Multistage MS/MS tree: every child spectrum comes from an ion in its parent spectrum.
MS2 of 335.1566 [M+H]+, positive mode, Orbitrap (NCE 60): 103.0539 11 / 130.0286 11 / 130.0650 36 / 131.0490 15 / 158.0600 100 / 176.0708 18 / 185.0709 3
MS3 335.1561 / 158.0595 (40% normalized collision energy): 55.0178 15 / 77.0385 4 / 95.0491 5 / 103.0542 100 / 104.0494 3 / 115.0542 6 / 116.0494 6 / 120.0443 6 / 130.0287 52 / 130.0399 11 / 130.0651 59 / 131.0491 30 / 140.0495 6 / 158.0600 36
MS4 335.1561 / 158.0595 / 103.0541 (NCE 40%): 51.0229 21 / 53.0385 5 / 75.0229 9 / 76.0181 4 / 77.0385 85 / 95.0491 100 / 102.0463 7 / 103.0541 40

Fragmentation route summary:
C18H21F2N2O2+, minus C8H13F2NO gives C10H8NO+, minus C2HNO gives C8H7+
Question: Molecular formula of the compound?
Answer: C18H20F2N2O2
Question: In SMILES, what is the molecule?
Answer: Cc1c(C(=O)NC2CCC(C(F)F)CC2)[nH]c(=O)c2ccccc12
